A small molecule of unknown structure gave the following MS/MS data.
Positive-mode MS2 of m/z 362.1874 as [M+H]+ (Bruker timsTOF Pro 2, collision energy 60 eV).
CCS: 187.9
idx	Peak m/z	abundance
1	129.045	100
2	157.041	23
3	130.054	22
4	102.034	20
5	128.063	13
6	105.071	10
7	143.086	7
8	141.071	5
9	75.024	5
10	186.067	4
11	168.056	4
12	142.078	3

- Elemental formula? C22H23N3O2
- Elucidated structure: C(=O)(NCC1CCCOC1c1ccc(C)cc1)c1ccnc2ccncc12
